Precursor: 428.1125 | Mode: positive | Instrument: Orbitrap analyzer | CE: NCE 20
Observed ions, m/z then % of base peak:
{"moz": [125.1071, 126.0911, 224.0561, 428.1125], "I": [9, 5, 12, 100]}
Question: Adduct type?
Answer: [M+H]+
Question: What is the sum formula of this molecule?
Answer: C18H25N3O3S3
Question: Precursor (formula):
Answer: C18H26N3O3S3+
Question: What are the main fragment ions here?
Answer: 224.0561 C11H14NS2+; 126.0911 C7H12NO+; 125.1071 C7H13N2+
Question: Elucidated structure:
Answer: CC(C)(C)c1csc(-c2csc(S(=O)(=O)NCCCN3CCCC3=O)c2)n1
